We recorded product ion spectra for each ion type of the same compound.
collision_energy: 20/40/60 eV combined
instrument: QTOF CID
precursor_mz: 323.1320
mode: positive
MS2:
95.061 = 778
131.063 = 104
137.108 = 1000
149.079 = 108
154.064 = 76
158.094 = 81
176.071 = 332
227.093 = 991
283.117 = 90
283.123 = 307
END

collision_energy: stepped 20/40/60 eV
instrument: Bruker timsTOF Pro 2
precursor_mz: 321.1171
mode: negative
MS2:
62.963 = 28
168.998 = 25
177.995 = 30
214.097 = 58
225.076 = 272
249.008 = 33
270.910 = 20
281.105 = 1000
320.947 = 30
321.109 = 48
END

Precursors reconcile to 322.1247 from 323.1320 as [M+H]+, 322.1244 from 321.1171 as [M-H]-.
1. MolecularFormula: C15H16F2N4O2
2. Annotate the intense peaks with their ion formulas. from the [M-H]- precursor, 281.105 C15H13N4O2-; 225.076 C12H9N4O-; 214.097 C12H12N3O-
3. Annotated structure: c1cc(NC(=O)CC)cc(C(=O)Nc2c(C(F)F)n[nH]c2C)c1
